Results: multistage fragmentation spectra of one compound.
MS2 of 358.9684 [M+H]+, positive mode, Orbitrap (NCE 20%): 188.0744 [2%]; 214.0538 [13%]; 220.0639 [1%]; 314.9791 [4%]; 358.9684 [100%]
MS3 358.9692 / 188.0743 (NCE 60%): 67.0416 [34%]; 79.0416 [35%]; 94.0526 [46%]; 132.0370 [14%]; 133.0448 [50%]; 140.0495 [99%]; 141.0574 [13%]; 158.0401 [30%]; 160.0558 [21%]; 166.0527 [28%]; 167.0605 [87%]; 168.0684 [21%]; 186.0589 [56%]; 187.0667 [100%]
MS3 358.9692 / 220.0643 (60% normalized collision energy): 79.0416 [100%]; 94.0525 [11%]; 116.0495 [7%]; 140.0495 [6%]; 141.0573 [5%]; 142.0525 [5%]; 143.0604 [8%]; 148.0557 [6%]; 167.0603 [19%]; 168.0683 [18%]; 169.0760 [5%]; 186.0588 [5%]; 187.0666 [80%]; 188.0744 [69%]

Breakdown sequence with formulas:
C12H9FIN2O2+, minus CIO2 gives C11H9FN2+
What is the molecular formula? C12H8FIN2O2. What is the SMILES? O=C(O)c1ccncc1Nc1ccc(I)cc1F.
